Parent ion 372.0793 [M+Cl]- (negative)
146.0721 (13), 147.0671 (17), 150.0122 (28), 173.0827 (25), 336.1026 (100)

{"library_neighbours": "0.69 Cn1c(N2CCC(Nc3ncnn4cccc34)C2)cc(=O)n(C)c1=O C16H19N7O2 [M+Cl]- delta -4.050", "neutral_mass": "337.1110", "formula": "C16H15N7S", "fragments": "336.1026 C16H14N7S-; 173.0827 C9H9N4-; 147.0671 C7H7N4-; 146.0721 C8H8N3-", "smiles": "C1(Nc2cc(C)nc3ccnn23)CN(c2ncnc3ccsc23)C1", "instrument": "Orbitrap ID-X", "collision_energy": "NCE 15/20/60 merged"}
